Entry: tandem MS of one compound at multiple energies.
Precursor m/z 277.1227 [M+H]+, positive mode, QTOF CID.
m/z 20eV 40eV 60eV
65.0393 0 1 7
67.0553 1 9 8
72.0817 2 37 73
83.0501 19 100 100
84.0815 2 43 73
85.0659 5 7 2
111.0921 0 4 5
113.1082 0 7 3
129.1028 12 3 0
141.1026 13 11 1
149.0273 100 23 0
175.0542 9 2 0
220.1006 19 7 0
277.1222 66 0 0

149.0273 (C5H9O3S+) is most intense at low collision energy but is overtaken by 83.0501 (C5H7O+) at high collision energy.
{"fragments": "220.1006 C9H18NO3S+; 149.0273 C5H9O3S+; 129.1028 C6H13N2O+; 84.0815 C5H10N+; 83.0501 C5H7O+; 72.0817 C4H10N+", "formula": "C11H20N2O4S", "smiles": "CC1(C)CNC(=O)C1NS(=O)(=O)CC1CCOC1"}
